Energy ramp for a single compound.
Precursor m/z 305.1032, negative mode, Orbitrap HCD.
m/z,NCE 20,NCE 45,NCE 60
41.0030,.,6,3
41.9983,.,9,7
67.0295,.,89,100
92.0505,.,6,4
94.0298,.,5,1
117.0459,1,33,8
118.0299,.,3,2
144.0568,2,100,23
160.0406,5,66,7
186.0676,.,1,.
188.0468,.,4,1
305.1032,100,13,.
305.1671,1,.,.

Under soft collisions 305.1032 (C17H13N4O2-) leads; under hard collisions 67.0295 (C3H3N2-) leads.
Adduct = [M-H]-
Formula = C17H14N4O2
Smiles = CC(=O)c1cccc(NC(=O)c2ccc(-n3cccn3)nc2)c1
